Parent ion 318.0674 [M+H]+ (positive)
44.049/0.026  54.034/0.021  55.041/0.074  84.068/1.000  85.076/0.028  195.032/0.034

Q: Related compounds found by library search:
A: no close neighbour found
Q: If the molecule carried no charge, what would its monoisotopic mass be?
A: 317.0601
Q: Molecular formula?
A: C12H16ClN3O3S
Q: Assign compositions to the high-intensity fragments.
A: 195.032 C9H8ClN2O+; 84.068 C4H8N2+; 55.041 C3H5N+
Q: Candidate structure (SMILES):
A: Cc1c(OCC2=NCCN2)ccc(Cl)c1NS(C)(=O)=O
Q: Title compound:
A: Dabuzalgron
Q: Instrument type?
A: Orbitrap ID-X
Q: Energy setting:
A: 60% (normalized)
